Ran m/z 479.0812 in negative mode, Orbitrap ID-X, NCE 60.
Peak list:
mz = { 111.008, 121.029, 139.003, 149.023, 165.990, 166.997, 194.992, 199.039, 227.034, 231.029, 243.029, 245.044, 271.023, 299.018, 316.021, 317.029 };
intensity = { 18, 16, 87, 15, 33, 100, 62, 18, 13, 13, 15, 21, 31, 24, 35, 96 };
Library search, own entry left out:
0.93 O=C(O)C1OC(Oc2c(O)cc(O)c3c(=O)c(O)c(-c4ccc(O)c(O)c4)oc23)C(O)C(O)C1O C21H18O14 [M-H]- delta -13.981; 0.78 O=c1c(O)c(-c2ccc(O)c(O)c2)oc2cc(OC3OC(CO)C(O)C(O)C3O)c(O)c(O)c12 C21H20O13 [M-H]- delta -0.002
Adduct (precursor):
[M-H]-
Candidate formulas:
C14H25O16P (+0.9 ppm), C21H20O13 (-4.0 ppm), C14H13F5N10O2S (+4.4 ppm), C15H19ClF2N8O4S (-4.5 ppm), C29H15F3N2S (-4.8 ppm); 244 CHNOPSFCl formulas within 5 ppm
Based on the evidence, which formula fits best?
C21H20O13
Assign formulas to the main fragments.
317.029 C15H9O8-; 316.021 C15H8O8-; 299.018 C15H7O7-; 271.023 C14H7O6-; 149.023 C8H5O3-; 111.008 C5H3O3-
Can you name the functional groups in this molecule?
phenol; alcohol; glycoside; benzene ring
Common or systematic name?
Gossypin
Compound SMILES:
O=c1c(O)c(-c2ccc(O)c(O)c2)oc2c(OC3OC(CO)C(O)C(O)C3O)c(O)cc(O)c12
Has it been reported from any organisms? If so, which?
Phedimus kamtschaticus
